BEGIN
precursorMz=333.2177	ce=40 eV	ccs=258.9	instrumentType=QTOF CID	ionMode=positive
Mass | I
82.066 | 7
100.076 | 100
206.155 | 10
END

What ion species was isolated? [M+H]+
Neutral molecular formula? C19H28N2O3
RDBE: 7
Report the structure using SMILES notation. Cc1ccc(OC2CCN(C(=O)C3NCCOC3C)CC2)cc1C
